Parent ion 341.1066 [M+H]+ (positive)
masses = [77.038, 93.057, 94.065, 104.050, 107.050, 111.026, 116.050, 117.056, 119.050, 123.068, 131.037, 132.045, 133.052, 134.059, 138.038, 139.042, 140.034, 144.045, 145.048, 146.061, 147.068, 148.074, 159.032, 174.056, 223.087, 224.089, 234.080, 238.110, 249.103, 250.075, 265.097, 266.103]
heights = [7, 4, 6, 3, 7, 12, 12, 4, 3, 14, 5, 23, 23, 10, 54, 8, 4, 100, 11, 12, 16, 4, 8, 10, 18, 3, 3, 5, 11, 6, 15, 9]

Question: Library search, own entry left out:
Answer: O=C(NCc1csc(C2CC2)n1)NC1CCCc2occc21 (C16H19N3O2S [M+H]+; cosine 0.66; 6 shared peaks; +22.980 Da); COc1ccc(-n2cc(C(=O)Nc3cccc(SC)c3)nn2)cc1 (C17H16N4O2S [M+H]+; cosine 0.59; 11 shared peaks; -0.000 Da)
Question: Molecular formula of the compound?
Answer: C17H16N4O2S
Question: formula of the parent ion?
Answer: C17H17N4O2S+
Question: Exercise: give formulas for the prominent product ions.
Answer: 138.038 C7H8NS+; 111.026 C6H7S+; 107.050 C7H7O+
Question: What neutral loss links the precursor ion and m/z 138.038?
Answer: C10H9N3O2
Question: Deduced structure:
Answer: COc1cccc(-n2cc(C(=O)Nc3ccc(SC)cc3)nn2)c1
Question: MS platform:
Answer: Bruker timsTOF Pro 2
Question: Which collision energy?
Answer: 40 eV
Question: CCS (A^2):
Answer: 178.8
